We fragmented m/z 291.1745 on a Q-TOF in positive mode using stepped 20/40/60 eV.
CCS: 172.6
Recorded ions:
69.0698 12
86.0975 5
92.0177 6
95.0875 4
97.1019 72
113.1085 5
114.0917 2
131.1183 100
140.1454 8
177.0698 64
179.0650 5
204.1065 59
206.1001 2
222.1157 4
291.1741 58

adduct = [M+H]+
candidate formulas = C13H24ClFN4 (-0.4 ppm), C13H23F5O (+1.1 ppm), C13H26N2O3S (+2.8 ppm); 13 CHNOPSFCl formulas within 10 ppm
formula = C13H26N2O3S
smiles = CCCNC(=O)C(C)NS(=O)(=O)CC1CCCCC1
